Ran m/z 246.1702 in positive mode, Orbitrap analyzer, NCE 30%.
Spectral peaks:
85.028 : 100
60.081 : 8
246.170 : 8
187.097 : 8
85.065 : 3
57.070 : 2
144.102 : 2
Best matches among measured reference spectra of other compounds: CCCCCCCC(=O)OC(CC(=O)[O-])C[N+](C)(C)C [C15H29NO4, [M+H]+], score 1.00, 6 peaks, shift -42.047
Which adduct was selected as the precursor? [M]+
Suggest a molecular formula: C12H24NO4+
Can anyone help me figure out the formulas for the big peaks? 187.097 C9H15O4+, 85.065 C5H9O+, 85.028 C4H5O2+, 60.081 C3H10N+
Losses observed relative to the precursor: C3H9N (trimethylamine) to 187.097
Classification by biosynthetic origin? Fatty acids > Fatty esters > Fatty acyl carnitines
Report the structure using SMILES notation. C(=O)(O)CC(C[N+](C)(C)C)OC(=O)CC(C)C
What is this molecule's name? isovaleryl-l-carnitine
In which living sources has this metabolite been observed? Panax ginseng
